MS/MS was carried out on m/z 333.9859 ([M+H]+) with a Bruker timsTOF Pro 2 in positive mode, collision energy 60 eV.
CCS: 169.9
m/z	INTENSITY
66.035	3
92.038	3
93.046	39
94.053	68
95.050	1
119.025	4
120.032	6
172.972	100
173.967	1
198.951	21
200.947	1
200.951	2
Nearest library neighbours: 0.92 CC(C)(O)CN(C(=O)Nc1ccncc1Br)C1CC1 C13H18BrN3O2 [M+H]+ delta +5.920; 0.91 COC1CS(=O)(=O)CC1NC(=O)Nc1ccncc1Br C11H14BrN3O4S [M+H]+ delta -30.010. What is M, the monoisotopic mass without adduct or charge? 332.9783. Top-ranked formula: C10H12BrN3O3S. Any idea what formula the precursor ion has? C10H13BrN3O3S+. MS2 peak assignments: 198.951 C6H4BrN2O+; 172.972 C5H6BrN2+; 120.032 C6H4N2O+; 119.025 C6H3N2O+; 94.053 C5H6N2+; 93.046 C5H5N2+; 92.038 C5H4N2+. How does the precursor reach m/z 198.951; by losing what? C4H9NO2S. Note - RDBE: 6. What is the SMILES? O=C(Nc1ccncc1Br)NC1CCS(=O)(=O)C1.
